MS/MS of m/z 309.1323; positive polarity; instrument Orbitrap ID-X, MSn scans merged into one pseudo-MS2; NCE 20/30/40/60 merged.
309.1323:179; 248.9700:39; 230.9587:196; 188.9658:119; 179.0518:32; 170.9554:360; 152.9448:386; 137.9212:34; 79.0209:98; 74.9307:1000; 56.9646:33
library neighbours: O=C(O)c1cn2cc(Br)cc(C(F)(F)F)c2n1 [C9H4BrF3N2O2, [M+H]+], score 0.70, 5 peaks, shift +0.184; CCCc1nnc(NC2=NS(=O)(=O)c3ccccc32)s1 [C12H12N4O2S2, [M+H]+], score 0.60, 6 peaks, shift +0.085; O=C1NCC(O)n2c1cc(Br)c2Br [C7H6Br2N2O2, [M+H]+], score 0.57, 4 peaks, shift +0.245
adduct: [M+Na]+
neutral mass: 286.1430
formula: C15H18N4O2
